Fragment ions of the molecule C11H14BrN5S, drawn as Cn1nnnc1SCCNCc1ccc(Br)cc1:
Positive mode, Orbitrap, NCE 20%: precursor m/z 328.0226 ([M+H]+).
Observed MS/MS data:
44.0495	17
131.0510	2
168.9648	100
197.9912	4
212.0070	47
243.9791	41
284.9807	6
328.0228	13
